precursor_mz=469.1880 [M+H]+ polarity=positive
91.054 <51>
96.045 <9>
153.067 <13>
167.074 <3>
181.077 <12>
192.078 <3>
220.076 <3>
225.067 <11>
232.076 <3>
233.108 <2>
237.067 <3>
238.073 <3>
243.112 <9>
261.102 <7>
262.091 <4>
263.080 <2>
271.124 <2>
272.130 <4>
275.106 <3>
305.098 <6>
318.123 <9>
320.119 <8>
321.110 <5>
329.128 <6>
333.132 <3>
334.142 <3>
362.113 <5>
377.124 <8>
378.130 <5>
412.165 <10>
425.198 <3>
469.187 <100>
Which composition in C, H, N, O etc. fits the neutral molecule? C27H24N4O4. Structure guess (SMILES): c1cccc(CN2CC(=Cc3cn(C)c(=O)n(C)c3=O)c3nc4ccccc4c(C(=O)O)c3C2)c1. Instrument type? Bruker timsTOF Pro 2. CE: 20/40/60 eV combined. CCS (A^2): 214.7.
